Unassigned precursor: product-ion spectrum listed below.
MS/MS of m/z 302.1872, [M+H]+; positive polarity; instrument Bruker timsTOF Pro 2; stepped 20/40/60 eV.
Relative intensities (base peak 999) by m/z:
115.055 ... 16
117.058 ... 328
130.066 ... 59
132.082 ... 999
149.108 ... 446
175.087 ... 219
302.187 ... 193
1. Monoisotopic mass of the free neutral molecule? 301.1790
2. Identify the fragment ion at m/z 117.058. C8H7N+
3. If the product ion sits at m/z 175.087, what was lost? C7H13NO
4. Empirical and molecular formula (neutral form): C17H23N3O2
5. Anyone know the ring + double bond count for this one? 8
6. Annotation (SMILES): O=C(NC1CCCc2cccnc21)NC1CC12CCOCC2
